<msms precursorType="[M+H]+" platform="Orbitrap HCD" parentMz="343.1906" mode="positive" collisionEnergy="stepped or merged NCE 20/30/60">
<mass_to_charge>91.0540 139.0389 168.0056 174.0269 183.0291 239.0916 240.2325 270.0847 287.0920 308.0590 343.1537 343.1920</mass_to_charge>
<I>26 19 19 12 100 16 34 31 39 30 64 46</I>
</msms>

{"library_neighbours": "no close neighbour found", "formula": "C21H26O4", "precursor_ion": "C21H27O4+", "diagnostic_ions": "91.0540 = benzyl/tropylium", "np_class": "Polyketides > Phloroglucinols", "groups": "ketone; phenol; benzene ring; long alkyl chain", "name": "9-phenyl-1-(2,4,6-trihydroxyphenyl)nonan-1-one", "smiles": "O=C(CCCCCCCCc1ccccc1)c1c(O)cc(O)cc1O", "main_family": "Myristicaceae"}
